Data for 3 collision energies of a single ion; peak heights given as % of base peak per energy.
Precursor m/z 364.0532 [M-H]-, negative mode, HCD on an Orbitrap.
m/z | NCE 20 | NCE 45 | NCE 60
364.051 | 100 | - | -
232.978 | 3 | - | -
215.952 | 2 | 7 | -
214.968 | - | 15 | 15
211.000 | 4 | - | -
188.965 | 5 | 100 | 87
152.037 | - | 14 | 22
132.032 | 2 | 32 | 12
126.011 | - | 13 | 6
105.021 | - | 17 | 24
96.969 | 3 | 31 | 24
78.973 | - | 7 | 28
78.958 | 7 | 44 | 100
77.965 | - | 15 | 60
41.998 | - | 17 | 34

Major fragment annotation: 214.968 C7H4ClN2O2S-, 126.011 C6H5ClN-, 78.973 HNO2S-, 77.965 NO2S-, 41.998 CNO-. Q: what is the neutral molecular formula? C16H16ClN3O3S. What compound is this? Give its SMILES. S(N)(=O)(=O)c1cc(C(=O)NN2c3ccccc3CC2C)ccc1Cl. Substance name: Indapamide.
